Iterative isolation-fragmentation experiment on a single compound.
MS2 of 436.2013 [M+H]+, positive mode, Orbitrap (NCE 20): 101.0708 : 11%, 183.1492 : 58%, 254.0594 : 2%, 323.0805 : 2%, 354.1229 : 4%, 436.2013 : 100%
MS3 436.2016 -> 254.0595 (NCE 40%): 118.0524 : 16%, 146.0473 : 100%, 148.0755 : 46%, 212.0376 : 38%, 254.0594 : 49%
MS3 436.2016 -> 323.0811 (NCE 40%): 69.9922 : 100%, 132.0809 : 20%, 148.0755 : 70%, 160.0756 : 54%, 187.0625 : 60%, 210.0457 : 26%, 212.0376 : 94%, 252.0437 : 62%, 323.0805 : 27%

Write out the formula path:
C20H30N5O4S+ -(C10H18N2O)-> C10H12N3O3S+
C20H30N5O4S+ -(C7H15N)-> C13H15N4O4S+
What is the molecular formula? C20H29N5O4S. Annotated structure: O=C(NCCN(C)C1CCCCC1)c1nnc(-c2ccc(S(=O)(=O)N(C)C)cc2)o1. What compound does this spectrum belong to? N-{2-[CYCLOHEXYL(METHYL)AMINO]ETHYL}-5-[4-(DIMETHYLSULFAMOYL)PHENYL]-1,3,4-OXADIAZOLE-2-CARBOXAMIDE.
